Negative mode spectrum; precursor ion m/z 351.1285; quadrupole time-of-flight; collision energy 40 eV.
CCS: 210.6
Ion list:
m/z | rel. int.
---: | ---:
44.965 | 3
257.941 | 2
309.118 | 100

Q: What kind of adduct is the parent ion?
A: [M-H]-
Q: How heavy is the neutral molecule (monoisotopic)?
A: 352.1354
Q: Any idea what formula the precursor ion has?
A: C18H21ClFN2O2-
Q: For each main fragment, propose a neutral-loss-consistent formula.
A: 309.118 C16H19ClFN2O-
Q: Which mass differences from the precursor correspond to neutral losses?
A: C2H2O (ketene) to 309.118
Q: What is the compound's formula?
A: C18H22ClFN2O2
Q: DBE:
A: 8
Q: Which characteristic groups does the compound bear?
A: amide; benzene ring; aryl fluoride; aryl chloride
Q: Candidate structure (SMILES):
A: Clc1ccc(C2CC2NC(=O)C(CC2CCC2)NC(C)=O)cc1F
